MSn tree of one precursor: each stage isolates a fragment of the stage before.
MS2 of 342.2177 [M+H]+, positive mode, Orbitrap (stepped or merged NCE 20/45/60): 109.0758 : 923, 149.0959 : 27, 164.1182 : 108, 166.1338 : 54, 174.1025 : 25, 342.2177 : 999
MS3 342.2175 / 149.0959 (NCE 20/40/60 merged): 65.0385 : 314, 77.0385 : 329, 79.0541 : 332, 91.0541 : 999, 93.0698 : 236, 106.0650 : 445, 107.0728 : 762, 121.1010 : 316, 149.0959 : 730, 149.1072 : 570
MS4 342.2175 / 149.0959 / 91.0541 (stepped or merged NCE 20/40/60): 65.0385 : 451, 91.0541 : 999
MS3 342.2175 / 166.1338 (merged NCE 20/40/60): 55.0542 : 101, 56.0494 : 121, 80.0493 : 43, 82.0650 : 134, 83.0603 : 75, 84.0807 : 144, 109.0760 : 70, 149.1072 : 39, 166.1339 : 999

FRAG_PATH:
C20H28N3O2+, minus C10H15N3O gives C10H13O+, minus C3H6O gives C7H7+
C20H28N3O2+, minus C11H12O2 gives C9H16N3+
Q: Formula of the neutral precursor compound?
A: C20H27N3O2
Q: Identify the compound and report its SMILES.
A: c1(C(C)C)ccc(OCC(=O)N2CCC(c3cncn3C)CC2)cc1
